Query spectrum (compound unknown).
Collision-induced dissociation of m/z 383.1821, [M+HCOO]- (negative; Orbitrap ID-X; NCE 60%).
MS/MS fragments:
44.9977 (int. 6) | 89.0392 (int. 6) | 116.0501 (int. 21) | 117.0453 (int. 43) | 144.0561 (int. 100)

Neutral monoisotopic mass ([M+HCOO]-): 383.1821 - 44.9982 = 338.1839 Da
Accurate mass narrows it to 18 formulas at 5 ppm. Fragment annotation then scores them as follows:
C17H26N2O5 -0.8 ppm, 43%
C23H24F2 -2.1 ppm, 7%
C18H27FN2OS +3.2 ppm, 43%
C18H30N2S2 -3.4 ppm, 43%
C18H22N6O -4.8 ppm, 100%
m/z 144.0561 -> C8H6N3- (from C18H22N6O); no match within C17H26N2O5.
With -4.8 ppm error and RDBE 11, C18H22N6O fits the fragments better than the alternatives.
Explained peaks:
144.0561 C8H6N3-, loss of C11H17N3O3
117.0453 C7H5N2-, loss of C12H18N4O3
Give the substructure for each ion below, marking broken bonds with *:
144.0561 *n1cc(-c2ccccc2)nn1
The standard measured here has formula C18H22N6O and structure CC(C)c1cc(C(=O)NCCn2cc(-c3ccccc3)nn2)n(C)n1.
